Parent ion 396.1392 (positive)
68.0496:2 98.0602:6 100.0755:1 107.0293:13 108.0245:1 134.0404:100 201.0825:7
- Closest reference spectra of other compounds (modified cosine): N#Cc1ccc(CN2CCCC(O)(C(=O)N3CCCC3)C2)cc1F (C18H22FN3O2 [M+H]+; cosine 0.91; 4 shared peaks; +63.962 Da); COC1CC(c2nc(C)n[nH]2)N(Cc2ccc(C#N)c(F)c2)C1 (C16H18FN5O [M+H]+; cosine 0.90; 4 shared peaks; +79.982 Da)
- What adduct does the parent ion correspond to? [M+H]+
- Monoisotopic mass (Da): 395.1315
- Candidate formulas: C11H22FN9O2S2 (-0.7 ppm), C18H22FN3O4S (+1.1 ppm), C15H26ClF4NO2S (+2.6 ppm); 136 CHNOPSFCl formulas within 10 ppm
- Elemental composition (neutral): C18H22FN3O4S
- Main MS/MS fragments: 134.0404 C8H5FN+, 107.0293 C7H4F+, 98.0602 C5H8NO+
- What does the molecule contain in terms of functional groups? amide, methoxy, nitrile, sulfonamide, benzene ring, pyrrolidine, aryl fluoride
- Identify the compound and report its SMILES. COC1CC(C(=O)N2CCCC2)N(S(=O)(=O)Cc2cc(C#N)ccc2F)C1
- Can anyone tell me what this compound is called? 4-fluoro-3-({[(2S,4S)-4-methoxy-2-(pyrrolidine-1-carbonyl)pyrrolidin-1-yl]sulfonyl}methyl)benzonitrile
- Instrument: Bruker timsTOF Pro 2
- Energy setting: 60 eV
- CCS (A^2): 179.6
